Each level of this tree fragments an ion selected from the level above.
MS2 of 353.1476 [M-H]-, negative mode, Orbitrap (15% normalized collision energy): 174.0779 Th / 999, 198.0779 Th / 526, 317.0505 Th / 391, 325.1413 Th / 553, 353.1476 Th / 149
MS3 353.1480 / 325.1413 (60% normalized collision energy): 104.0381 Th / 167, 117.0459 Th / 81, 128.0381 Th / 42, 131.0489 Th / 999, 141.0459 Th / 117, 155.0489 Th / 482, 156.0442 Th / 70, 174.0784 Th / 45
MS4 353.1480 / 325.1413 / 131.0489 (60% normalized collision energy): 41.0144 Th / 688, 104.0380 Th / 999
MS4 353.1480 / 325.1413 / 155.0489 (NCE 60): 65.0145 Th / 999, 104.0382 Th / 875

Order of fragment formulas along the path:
C16H17N8O2-, minus N2 gives C16H17N6O2-, minus C9H12N3O2 gives C7H5N3-
Which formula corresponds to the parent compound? C16H18N8O2. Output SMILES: C1OCC1(C)Cn1cc(C(=O)Nc2cccc(-c3nnnn3C)c2)nn1.
